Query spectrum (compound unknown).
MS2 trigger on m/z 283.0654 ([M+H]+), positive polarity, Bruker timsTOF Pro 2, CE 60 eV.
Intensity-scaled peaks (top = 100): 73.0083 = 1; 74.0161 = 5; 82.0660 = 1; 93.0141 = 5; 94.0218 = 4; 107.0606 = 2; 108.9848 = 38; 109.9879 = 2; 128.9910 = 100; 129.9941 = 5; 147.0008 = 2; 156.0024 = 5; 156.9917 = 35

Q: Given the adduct [M+H]+, what is the neutral mass? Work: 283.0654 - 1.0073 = 282.0581 Da.
46 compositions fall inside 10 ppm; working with C13H12ClFN2O2 (+3.5 ppm; RDBE 8).
With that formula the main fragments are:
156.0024 C7H4ClFN+, loss of C6H9NO2
128.9910 C6H3ClF+, loss of C7H10N2O2
94.0218 C6H3F+, loss of C7H10ClN2O2
93.0141 C6H2F+, loss of C7H11ClN2O2
Suggested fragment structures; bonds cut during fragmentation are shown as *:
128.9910 *c1ccc(Cl)c(F)c1
94.0218 *c1ccc(*)c(F)c1
93.0141 *c1ccc(*)c(F)c1
Structure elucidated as Cc1noc(C)c1CNC(=O)c1ccc(Cl)c(F)c1; its formula is C13H12ClFN2O2.
